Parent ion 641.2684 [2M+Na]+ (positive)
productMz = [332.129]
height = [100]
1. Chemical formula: C16H23NO3S
2. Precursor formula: C32H46N2NaO6S2+
3. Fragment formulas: 332.129 C16H23NNaO3S+
4. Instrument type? Bruker timsTOF Pro 2
5. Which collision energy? 20 eV
6. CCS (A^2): 252.2
